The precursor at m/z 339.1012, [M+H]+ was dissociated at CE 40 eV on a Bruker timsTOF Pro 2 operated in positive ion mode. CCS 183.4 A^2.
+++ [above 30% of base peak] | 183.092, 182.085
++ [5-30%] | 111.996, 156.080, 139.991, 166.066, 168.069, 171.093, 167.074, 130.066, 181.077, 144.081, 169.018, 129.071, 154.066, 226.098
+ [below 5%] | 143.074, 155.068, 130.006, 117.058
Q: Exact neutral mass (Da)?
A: 338.0934
Q: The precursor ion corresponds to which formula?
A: C18H16ClN4O+
Q: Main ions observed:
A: 183.092 C12H11N2+, 182.085 C12H10N2+, 111.996 C5H3ClN+
Q: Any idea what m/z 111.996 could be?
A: C5H3ClN+
Q: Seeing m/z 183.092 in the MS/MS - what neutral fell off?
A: C6H5ClN2O
Q: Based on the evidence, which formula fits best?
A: C18H15ClN4O
Q: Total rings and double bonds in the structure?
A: 13
Q: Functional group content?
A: amide; benzene ring; pyridine; pyrazole; aryl chloride
Q: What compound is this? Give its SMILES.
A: O=C(c1ccc(Cl)cn1)N1CCc2c(cnn2-c2ccccc2)C1
